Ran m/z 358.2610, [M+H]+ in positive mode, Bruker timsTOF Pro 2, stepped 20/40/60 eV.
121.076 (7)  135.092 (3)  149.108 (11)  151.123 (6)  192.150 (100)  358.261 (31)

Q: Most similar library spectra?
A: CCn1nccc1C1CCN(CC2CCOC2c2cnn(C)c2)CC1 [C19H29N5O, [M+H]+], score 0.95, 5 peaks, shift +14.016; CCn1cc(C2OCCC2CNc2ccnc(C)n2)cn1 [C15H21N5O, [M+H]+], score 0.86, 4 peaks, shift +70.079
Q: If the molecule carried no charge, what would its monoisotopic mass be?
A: 357.2529
Q: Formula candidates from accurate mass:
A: C18H36N3O2P (-2.2 ppm), C20H31N5O (+2.4 ppm), C19H36ClN3O (-2.7 ppm), C19H35NO5 (+6.2 ppm); 11 CHNOPSFCl formulas within 10 ppm
Q: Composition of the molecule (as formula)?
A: C20H31N5O
Q: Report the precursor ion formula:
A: C20H32N5O+
Q: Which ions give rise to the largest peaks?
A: 192.150 C11H18N3+, 149.108 C9H13N2+, 121.076 C7H9N2+
Q: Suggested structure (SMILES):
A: CCn1nccc1C1CCN(CC2CCCOC2c2cnn(C)c2)CC1
